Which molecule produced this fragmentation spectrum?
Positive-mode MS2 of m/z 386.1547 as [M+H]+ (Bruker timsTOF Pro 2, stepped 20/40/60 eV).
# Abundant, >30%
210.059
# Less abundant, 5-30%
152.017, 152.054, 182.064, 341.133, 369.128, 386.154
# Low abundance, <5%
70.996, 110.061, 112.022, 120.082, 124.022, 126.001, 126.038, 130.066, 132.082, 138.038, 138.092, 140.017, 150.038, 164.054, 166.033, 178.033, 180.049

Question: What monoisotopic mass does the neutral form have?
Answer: 385.1460
Question: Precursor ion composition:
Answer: C20H24N3O3S+
Question: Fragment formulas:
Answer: 369.128 C20H21N2O3S+; 341.133 C19H21N2O2S+; 210.059 C10H12NO2S+; 182.064 C9H12NOS+; 152.054 C8H10NS+; 152.017 C7H6NOS+; 132.082 C9H10N+; 126.001 C5H4NOS+
Question: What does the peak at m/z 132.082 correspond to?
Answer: C9H10N+
Question: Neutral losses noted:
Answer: H3N (ammonia) to 369.128, CH3NO (formamide (or NH3 + CO)) to 341.133
Question: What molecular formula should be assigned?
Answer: C20H23N3O3S
Question: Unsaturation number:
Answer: 11
Question: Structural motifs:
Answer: amide; benzene ring; thiazole
Question: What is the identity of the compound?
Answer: (3S)-2-[4-methyl-2-(oxan-3-yl)-1,3-thiazole-5-carbonyl]-1,2,3,4-tetrahydroisoquinoline-3-carboxamide
Question: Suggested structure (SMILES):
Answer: Cc1nc(C2CCCOC2)sc1C(=O)N1Cc2ccccc2CC1C(N)=O
